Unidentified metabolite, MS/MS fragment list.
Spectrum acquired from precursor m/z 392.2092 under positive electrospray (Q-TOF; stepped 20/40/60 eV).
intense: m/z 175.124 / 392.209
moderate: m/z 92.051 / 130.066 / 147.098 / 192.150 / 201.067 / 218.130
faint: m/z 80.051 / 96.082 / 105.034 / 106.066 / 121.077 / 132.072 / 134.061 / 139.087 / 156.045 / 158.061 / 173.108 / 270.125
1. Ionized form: [M+H]+
2. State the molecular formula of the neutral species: C22H25N5O2
3. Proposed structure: Cc1noc(-c2ccccc2)c1NC(=O)NC1CCN(Cc2ccncc2)CC1
